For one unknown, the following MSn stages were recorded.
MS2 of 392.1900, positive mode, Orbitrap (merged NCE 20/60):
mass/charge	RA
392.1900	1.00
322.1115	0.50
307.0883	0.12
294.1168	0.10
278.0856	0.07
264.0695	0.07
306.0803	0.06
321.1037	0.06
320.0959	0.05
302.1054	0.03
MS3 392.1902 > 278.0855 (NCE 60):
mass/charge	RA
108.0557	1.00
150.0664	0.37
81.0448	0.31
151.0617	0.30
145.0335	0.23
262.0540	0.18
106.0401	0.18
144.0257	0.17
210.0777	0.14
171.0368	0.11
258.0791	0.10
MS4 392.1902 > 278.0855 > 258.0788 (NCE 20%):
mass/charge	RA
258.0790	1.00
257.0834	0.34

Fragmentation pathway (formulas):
C19H24F2N5O2+ -(C7H14O)-> C12H10F2N5O+ -(FH)-> C12H9FN5O+
Which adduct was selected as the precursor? [M+H]+
Elemental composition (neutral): C19H23F2N5O2
Which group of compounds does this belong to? Pteridines and derivatives
Propose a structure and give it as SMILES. CC(C)CCN1c2nc(Nc3cc(F)c(O)c(F)c3)ncc2N(C)C(=O)C1C
Any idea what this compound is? BI-D1870
